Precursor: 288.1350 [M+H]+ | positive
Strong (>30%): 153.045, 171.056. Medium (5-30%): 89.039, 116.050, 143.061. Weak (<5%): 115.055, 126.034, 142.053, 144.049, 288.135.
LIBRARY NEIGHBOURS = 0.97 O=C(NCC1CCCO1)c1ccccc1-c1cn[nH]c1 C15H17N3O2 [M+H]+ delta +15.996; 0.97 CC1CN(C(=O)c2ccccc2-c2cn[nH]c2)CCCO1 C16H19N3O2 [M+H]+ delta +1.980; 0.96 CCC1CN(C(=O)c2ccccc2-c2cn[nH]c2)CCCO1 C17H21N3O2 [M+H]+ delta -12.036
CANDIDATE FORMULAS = C9H23Cl2N5O (-0.8 ppm), C15H17N3O3 (+2.5 ppm), C13H19F2N3S (+3.3 ppm), C10H23FNO5P (-7.2 ppm), C12H21N3O3S (-9.2 ppm); 27 CHNOPSFCl formulas within 10 ppm
FORMULA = C15H17N3O3
FRAGMENTS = 171.056 C10H7N2O+; 153.045 C10H5N2+; 143.061 C9H7N2+; 116.050 C8H6N+; 89.039 C7H5+
GROUPS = amide, alcohol, benzene ring, morpholine, pyrazole
SMILES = O=C(c1ccccc1-c1cn[nH]c1)N1CCOC(CO)C1
INSTRUMENT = Bruker timsTOF Pro 2
COLLISION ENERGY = stepped 20/40/60 eV
CCS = 162.8
